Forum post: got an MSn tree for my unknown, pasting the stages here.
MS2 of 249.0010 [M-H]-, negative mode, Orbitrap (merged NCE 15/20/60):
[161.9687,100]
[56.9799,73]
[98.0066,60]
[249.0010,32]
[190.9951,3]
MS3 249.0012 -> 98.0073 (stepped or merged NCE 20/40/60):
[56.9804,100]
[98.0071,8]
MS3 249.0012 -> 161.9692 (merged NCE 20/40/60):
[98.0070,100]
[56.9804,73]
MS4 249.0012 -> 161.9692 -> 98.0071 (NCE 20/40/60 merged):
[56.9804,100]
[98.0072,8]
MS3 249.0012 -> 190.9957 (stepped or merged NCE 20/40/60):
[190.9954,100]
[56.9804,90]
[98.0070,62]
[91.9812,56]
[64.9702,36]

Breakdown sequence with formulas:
C7H9N2O4S2- -(C3H5NO4S)-> C4H4NS-
C7H9N2O4S2- -(C3H5NO2)-> C4H4NO2S2- -(O2S)-> C4H4NS-
C7H9N2O4S2- -(C2H2O2)-> C5H7N2O2S2-
Formula	C7H10N2O4S2
Smiles	Cc1ncc(S(=O)(=O)N(C)CC(=O)O)s1
